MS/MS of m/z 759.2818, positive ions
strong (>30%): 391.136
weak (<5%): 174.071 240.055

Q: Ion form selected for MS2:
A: [2M+Na]+
Q: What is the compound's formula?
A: C17H19F3N4O2
Q: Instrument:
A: Bruker timsTOF Pro 2
Q: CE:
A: 40 eV
Q: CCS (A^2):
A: 258.9
